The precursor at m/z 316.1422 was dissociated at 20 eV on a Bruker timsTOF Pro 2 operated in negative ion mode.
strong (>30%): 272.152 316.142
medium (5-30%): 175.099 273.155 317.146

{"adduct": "[M-H]-", "formula": "C15H19N5O3", "fragments": "272.152 C14H18N5O-; 175.099 C9H11N4-", "smiles": "Cc1nn(C)c(C)c1-c1cc(C(=O)N2CCCC2C(=O)O)[nH]n1"}
